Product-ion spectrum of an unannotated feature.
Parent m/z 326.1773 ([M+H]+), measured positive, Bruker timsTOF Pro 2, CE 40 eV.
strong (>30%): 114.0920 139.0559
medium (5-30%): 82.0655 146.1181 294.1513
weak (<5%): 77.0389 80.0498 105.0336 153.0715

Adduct [M+H]+ -> M = 326.1773 - 1.0073 = 325.1700 Da
Accurate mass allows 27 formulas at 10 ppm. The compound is C17H24FNO4 (+3.3 ppm, 6 rings plus double bonds).
Interpreting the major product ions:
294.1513 C16H21FNO3+, loss of methanol (CH4O)
146.1181 C7H16NO2+, loss of C10H9FO2
139.0559 C8H8FO+, loss of C9H17NO3
114.0920 C6H12NO+, loss of C11H13FO3
82.0655 C5H8N+, loss of C12H17FO4
Structure: COCC1CC(OC)CN1C(=O)CCc1ccc(OC)c(F)c1 (C17H24FNO4).
